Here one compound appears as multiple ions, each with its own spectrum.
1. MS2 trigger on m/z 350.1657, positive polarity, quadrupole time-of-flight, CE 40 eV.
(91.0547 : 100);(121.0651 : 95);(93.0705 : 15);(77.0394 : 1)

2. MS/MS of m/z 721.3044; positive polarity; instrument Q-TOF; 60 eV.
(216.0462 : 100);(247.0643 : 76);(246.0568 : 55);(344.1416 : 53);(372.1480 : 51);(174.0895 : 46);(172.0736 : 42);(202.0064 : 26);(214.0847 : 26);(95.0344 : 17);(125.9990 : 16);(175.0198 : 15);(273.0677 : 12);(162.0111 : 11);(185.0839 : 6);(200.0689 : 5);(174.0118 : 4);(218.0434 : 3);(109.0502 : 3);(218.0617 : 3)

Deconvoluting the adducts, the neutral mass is 349.1584 from 350.1657 as [M+H]+; 349.1576 from 721.3044 as [2M+Na]+.
So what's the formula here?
C16H23N5O2S
Peak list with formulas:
from the [M+H]+ precursor, 121.0651 C8H9O+; 93.0705 C7H9+; 91.0547 C7H7+
Best-matching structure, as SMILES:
CC(C)Cn1nnnc1SCC(=O)N(C)Cc1ccccc1OC
